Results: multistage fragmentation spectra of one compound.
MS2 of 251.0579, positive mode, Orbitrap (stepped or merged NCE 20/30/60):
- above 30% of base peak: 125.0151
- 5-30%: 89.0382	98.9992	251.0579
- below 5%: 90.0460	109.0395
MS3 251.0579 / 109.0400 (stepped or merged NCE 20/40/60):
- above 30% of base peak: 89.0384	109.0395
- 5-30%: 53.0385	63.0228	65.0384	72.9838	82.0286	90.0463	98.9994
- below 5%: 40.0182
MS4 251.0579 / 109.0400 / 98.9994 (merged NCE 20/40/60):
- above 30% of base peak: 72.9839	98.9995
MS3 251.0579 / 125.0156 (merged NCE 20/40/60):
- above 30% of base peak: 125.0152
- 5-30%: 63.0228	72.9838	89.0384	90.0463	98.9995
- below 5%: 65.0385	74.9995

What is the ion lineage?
C12H12ClN2O2+, minus C7H7ClO gives C5H5N2O+
C12H12ClN2O2+, minus C5H6N2O2 gives C7H6Cl+
Q: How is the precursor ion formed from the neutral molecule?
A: [M+H]+
Q: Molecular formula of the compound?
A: C12H11ClN2O2
Q: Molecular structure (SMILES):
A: Cc1nn(Cc2cccc(Cl)c2)cc1C(=O)O
